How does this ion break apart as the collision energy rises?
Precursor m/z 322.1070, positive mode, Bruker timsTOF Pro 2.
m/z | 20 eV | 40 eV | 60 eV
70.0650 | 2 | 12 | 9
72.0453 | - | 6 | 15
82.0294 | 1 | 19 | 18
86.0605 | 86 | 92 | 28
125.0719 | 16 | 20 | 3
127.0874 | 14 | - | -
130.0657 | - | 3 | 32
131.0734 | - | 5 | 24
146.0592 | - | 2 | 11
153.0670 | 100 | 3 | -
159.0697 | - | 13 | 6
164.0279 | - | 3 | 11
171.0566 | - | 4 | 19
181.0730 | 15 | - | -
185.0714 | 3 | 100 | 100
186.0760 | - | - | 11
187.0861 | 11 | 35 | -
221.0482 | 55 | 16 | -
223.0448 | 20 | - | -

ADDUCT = [M+H]+
FRAGMENTS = 86.0605 C4H8NO+, 72.0453 C3H6NO+, 70.0650 C4H8N+
FORMULA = C14H16ClN5O2
SMILES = Cc1ccc(NC(=O)c2cn(CC(=O)N(C)C)nn2)cc1Cl
